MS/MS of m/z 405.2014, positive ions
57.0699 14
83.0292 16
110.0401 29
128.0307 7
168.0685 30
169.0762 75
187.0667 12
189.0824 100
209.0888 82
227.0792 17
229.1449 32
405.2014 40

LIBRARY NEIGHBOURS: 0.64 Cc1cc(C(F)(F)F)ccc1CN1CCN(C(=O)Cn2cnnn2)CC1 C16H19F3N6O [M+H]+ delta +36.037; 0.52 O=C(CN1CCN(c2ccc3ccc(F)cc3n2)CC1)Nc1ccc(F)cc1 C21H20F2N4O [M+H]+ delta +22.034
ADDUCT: [M+H]+
FORMULA: C20H23F3N6
FRAGMENTS: 229.1449 C13H17N4+, 227.0792 C11H10F3N2+, 209.0888 C11H11F2N2+, 189.0824 C11H10FN2+, 187.0667 C11H8FN2+, 128.0307 C6H4F2N+, 110.0401 C6H5FN+, 57.0699 C4H9+
GROUPS: pyridine, piperidine, trifluoromethyl
SMILES: CC(C)(C)c1ccc2nnc(C3CCN(c4ncccc4C(F)(F)F)CC3)n2n1
INSTRUMENT: Orbitrap ID-X, MSn scans merged into one pseudo-MS2
COLLISION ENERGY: NCE 20/40/45/60 merged
